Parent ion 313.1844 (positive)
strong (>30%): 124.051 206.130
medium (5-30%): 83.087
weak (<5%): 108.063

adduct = [M+H-H2O]+
candidate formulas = C19H32Cl2 (-1.3 ppm), C15H24F2N4O2 (+2.9 ppm), C20H27ClN2 (+4.3 ppm), C10H25ClF2N8 (+5.5 ppm); 26 CHNOPSFCl formulas within 10 ppm
formula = C15H24F2N4O2
precursor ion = C15H23F2N4O+
smiles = COCCn1cc(CN2CCCCC2C(=O)NCC(F)F)cn1
instrument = Bruker timsTOF Pro 2
collision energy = 40 eV
ccs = 179.2
